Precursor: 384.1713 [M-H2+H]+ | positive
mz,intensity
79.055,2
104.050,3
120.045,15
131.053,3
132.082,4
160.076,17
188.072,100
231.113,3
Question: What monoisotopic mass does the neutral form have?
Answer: 385.1790
Question: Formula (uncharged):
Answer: C24H23N3O2
Question: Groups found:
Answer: amide, lactam, benzene ring
Question: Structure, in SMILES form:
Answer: O=C1CCCN1c1ccc(C(=O)N2CCn3cccc3C2c2ccccc2)cc1
Question: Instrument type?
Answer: Bruker timsTOF Pro 2
Question: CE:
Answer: stepped 20/40/60 eV
Question: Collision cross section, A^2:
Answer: 193.2
